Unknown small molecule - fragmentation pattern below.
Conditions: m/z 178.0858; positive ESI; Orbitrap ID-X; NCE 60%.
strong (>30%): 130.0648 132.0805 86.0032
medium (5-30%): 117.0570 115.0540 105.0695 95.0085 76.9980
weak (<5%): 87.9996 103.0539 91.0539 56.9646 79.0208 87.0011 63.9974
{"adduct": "[M+H]+", "formula": "C10H11NO2", "smiles": "O=C(O)C1Cc2ccccc2CN1"}
